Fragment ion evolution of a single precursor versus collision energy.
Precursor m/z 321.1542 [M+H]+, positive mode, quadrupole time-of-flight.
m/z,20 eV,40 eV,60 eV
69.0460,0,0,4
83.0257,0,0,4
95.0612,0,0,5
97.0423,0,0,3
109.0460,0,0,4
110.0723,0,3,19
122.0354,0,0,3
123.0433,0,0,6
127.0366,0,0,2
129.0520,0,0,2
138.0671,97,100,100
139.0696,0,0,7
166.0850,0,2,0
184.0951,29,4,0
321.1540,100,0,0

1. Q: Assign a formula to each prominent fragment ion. 184.0951 C7H13F3NO+
2. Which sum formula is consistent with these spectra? C13H19F3N4O2
3. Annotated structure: C1CC(O)(C(F)(F)F)CCCN1C(=O)Nc1cc(C)nn1C
